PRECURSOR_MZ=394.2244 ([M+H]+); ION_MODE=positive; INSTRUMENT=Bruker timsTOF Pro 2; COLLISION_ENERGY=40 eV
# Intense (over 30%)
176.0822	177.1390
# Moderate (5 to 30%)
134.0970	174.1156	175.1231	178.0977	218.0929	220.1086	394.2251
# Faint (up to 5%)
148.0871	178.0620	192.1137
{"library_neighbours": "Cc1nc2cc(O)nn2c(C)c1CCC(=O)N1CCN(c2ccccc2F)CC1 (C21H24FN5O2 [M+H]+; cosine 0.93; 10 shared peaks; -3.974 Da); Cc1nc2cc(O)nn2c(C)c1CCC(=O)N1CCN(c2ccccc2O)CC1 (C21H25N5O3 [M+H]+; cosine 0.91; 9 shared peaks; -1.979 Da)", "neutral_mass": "393.2165", "formula": "C22H27N5O2", "groups": "amide, aniline nitrogen, benzene ring, piperazine, pyrazole, pyrimidine", "smiles": "Cc1ccccc1N1CCN(C(=O)CCc2c(C)nc3cc(O)nn3c2C)CC1"}
